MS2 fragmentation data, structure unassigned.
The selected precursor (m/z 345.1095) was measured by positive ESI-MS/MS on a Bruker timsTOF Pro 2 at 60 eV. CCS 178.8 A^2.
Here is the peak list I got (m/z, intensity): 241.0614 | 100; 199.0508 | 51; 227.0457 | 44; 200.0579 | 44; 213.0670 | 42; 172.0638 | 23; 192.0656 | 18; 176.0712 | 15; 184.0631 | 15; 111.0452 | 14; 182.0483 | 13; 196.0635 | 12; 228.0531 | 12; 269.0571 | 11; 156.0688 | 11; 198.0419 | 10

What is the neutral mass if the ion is [M+H]+? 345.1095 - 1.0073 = 344.1022 Da.
91 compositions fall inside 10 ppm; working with C17H16N2O6 (+4.0 ppm; RDBE 11).
Fragment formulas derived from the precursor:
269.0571 C14H9N2O4+, loss of C3H8O2
241.0614 C13H9N2O3+, loss of C4H8O3
199.0508 C11H7N2O2+, loss of C6H10O4
172.0638 C10H8N2O+, loss of C7H9O5
111.0452 C6H7O2+, loss of C11H10N2O4
Structural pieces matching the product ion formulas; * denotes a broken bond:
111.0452 *Cc1ccc(C(*)=O)o1
So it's c1(=O)[nH]c(Cc2ccc(C(=O)OC)o2)nc2cc(OC)c(OC)cc12, which fits C17H16N2O6.
